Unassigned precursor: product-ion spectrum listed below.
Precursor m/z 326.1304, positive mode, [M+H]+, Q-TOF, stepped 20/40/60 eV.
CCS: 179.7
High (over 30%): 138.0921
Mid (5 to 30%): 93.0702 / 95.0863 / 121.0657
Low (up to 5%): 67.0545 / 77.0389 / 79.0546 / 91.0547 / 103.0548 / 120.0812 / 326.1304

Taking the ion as [M+H]+, the neutral mass is 326.1304 - 1.0073 = 325.1231 Da.
Mass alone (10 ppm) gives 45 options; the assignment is C15H17F2N3O3, error -2.1 ppm, RDBE 8.
Breaking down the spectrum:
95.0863 C7H11+, loss of C8H7F2N3O3
93.0702 C7H9+, loss of C8H9F2N3O3
91.0547 C7H7+, loss of C8H11F2N3O3
77.0389 C6H5+, loss of C9H13F2N3O3
The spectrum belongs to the C15H17F2N3O3 compound c1(OC(F)F)ccc(C(=O)NC23CCCCC2NC(=O)C3)cn1.
